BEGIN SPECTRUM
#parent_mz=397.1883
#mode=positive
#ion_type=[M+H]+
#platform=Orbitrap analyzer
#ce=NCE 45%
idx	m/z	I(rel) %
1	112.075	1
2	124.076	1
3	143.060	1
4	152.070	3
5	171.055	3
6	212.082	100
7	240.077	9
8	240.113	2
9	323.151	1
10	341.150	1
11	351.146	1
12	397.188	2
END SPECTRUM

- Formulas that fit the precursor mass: C13H26ClFN8O3 (+2.5 ppm), C20H35Cl2FS (-2.6 ppm), C21H24N4O4 (+3.2 ppm); 48 CHNOPSFCl formulas within 5 ppm
- Candidate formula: C21H24N4O4
- Annotate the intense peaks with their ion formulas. 240.077 C13H10N3O2+, 212.082 C12H10N3O+
- Double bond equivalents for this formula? 12
- Structural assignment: CCOC(=O)C1CCCN(C(=O)Cn2ccc3ccc(-c4nnc(C)o4)cc32)C1
- Identified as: ETHYL 1-{2-[6-(5-METHYL-1,3,4-OXADIAZOL-2-YL)-1H-INDOL-1-YL]ACETYL}PIPERIDINE-3-CARBOXYLATE
